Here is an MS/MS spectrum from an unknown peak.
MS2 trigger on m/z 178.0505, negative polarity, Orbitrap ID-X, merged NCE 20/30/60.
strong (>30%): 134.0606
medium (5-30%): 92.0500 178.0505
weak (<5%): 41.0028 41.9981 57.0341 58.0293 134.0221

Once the [M-H]- adduct is accounted for, M = 178.0505 + 1.0073 = 179.0578 Da.
3 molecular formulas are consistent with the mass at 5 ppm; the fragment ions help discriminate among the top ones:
C7H11F2NS -1.4 ppm, 13%
C4H10ClN5O +2.2 ppm, 6%
C9H9NO3 -2.6 ppm, 99%
C7H11F2NS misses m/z 134.0606; C9H9NO3 gets it as C8H8NO-.
Consensus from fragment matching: C9H9NO3 (-2.6 ppm error, RDBE 6).
Which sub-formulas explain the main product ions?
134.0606 C8H8NO-, loss of carbon dioxide (CO2)
92.0500 C6H6N-, loss of C3H2O3
41.0028 C2HO-, loss of C7H7NO2
Likely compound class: Benzenoids / Benzene and substituted derivatives
Identified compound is 4-Acetamidobenzoic acid; C9H9NO3; CC(=O)Nc1ccc(C(=O)O)cc1
